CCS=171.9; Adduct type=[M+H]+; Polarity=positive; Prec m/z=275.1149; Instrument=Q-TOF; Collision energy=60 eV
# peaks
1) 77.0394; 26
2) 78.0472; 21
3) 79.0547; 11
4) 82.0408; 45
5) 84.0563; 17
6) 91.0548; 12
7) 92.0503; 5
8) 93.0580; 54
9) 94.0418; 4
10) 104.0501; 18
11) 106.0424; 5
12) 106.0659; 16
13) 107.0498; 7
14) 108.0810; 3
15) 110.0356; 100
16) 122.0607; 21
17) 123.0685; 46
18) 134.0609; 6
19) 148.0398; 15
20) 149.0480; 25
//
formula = C13H14N4O3
smiles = COc1ccc(C)cc1NC(=O)C(=O)Nc1cc[nH]n1
